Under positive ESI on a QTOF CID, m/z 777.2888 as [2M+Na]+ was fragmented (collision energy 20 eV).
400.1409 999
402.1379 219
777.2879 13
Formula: C19H24ClN3O3
